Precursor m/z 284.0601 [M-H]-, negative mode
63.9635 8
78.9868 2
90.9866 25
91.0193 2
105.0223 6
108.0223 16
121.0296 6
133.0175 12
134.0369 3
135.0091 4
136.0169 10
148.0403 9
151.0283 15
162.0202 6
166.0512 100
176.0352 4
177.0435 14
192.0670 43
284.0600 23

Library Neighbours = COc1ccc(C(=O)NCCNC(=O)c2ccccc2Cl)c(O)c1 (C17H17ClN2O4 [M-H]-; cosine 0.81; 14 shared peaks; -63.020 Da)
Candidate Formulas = C8H11F4N5S (+0.9 ppm), C12H15NO5S (+1.0 ppm), C7H10F3N5O4 (-3.9 ppm), C8H9ClFN9 (+7.1 ppm), C10H18ClFNO3P (-8.1 ppm); 36 CHNOPSFCl formulas within 10 ppm
Formula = C12H15NO5S
Fragments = 192.0670 C10H10NO3-; 177.0435 C9H7NO3-; 166.0512 C8H8NO3-; 151.0283 C7H5NO3-; 136.0169 C7H4O3-; 133.0175 C7H3NO2-; 108.0223 C6H4O2-; 90.9866 C2H3O2S-
Smiles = COc1ccc(C(=O)N2CCS(=O)(=O)CC2)c(O)c1
Instrument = Bruker timsTOF Pro 2
Collision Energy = stepped 20/40/60 eV
Ccs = 161.9
